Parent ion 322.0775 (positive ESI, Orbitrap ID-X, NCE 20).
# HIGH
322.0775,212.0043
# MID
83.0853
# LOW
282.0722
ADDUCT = [M+H]+
FORMULA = C15H16ClN3OS
FRAGMENTS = 212.0043 C8H7ClN3S+, 83.0853 C6H11+
RDBE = 9
SMILES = O=C(Nc1nnc(-c2ccccc2Cl)s1)C1CCCCC1
